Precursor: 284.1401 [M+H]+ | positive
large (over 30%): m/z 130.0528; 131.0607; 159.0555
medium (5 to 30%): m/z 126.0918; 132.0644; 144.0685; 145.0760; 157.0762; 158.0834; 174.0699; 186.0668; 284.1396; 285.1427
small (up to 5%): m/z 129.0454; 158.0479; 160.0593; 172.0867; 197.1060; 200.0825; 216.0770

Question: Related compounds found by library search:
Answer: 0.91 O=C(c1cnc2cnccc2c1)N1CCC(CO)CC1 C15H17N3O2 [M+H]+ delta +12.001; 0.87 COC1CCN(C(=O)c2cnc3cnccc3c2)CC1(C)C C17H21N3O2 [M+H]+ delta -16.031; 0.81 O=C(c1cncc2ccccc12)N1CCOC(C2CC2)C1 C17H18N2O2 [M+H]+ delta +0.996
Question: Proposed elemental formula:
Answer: C16H17N3O2
Question: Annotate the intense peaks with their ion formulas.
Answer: 200.0825 C11H10N3O+, 186.0668 C10H8N3O+, 172.0867 C10H10N3+, 159.0555 C9H7N2O+, 131.0607 C8H7N2+, 130.0528 C8H6N2+, 129.0454 C8H5N2+, 126.0918 C7H12NO+
Question: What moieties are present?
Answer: amide; pyridine
Question: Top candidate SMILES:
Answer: O=C(c1cnc2cnccc2c1)N1CCOCC2(CC2)C1
Question: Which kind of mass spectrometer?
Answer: Bruker timsTOF Pro 2
Question: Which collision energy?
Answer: 40 eV
Question: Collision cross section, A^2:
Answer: 173.2
